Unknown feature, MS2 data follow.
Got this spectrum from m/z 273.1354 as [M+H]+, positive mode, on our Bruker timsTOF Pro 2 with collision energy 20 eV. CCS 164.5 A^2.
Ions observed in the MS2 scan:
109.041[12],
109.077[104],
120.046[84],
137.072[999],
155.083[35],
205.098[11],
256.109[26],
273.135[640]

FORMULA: C14H16N4O2
SMILES: Cc1cnccc1C(=O)NC1(c2ncc[nH]2)CCOC1
